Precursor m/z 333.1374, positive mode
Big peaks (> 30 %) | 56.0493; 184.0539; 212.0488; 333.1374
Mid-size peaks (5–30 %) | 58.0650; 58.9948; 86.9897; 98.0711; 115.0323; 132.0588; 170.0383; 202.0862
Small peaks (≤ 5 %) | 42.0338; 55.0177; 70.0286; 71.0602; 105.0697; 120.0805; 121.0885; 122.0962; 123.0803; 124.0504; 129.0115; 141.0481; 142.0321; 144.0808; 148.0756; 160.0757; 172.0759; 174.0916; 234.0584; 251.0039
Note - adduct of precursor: [M+H]+. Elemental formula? C16H20N4O2S. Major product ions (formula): 212.0488 C8H10N3O2S+, 184.0539 C7H10N3OS+, 132.0588 C4H10N3S+, 115.0323 C4H7N2S+, 98.0711 C4H8N3+, 86.9897 C3H3OS+, 58.9948 C2H3S+, 56.0493 C3H6N+. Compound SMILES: CC(C)=NNC1=NC(=O)C(CC(=O)Nc2cc(C)cc(C)c2)S1. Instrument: Orbitrap ID-X, MSn scans merged into one pseudo-MS2. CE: merged NCE 15/20/40/60.
